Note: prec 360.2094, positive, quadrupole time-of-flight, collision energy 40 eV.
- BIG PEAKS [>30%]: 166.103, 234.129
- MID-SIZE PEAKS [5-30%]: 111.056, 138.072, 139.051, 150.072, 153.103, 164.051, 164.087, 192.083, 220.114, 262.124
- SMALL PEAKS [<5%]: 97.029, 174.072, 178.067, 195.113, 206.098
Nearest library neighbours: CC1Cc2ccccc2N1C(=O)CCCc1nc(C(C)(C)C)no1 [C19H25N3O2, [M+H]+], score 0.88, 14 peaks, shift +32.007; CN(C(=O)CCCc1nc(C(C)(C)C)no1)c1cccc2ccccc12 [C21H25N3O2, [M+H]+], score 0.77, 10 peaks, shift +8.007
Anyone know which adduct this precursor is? [M+H]+
Neutral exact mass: 359.2009
Candidate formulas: C14H32Cl2FN5 (+0.7 ppm), C20H29N3OS (-2.8 ppm), C20H26FN3O2 (+3.4 ppm), C11H30ClN7O4 (-7.4 ppm); 42 CHNOPSFCl formulas within 10 ppm
Proposed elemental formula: C20H26FN3O2
Top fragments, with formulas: 234.129 C14H17FNO+; 192.083 C11H11FNO+; 166.103 C10H13FN+; 139.051 C6H7N2O2+; 138.072 C8H9FN+
Identify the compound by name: 4-(3-tert-butyl-1,2,4-oxadiazol-5-yl)-1-(5-fluoro-8-methyl-1,2,3,4-tetrahydroquinolin-1-yl)butan-1-one
Structure, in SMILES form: CC(C)(C)c1noc(CCCC(=O)N2CCCc3c(F)ccc(C)c32)n1
